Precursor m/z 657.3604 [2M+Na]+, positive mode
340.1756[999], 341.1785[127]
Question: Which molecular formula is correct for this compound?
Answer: C16H23N5O2
Question: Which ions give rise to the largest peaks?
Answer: 340.1756 C16H23N5NaO2+
Question: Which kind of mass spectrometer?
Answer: Bruker timsTOF Pro 2
Question: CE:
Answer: stepped 20/40/60 eV
Question: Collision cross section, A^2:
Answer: 262.9
